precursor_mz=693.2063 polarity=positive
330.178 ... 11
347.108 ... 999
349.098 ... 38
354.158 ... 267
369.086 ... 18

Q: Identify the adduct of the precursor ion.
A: [2M+H]+
Q: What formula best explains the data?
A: C17H18N2O4S
Q: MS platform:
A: Bruker timsTOF Pro 2
Q: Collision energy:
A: 20 eV
Q: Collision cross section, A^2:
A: 247.8
